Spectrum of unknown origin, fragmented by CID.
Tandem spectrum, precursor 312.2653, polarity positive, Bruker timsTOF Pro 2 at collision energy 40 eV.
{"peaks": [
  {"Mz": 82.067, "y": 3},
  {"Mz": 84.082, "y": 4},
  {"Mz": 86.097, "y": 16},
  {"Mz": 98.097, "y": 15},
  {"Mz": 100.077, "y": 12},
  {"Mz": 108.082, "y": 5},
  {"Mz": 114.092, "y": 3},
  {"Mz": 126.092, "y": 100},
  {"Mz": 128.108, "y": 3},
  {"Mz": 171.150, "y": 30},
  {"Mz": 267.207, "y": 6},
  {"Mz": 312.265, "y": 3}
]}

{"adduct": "[M+H]+", "formula": "C17H33N3O2", "smiles": "CC(C(=O)N(C)C1CCCCC1)N1CCOC(CN(C)C)C1"}
